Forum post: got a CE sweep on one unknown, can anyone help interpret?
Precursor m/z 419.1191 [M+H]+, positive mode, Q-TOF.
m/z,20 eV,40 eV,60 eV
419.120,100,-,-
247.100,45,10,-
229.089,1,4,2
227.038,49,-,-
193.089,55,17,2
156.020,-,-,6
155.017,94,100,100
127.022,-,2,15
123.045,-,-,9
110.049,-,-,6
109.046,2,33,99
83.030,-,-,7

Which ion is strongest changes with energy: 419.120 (C19H20FN4O4S+) at the low end, 155.017 (C7H7O2S+) at the high end.
{"fragments": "155.017 C7H7O2S+, 109.046 C7H6F+", "formula": "C19H19FN4O4S", "smiles": "COc1ccc(S(=O)(=O)CCC(=O)Nc2ncn(Cc3cccc(F)c3)n2)cc1"}
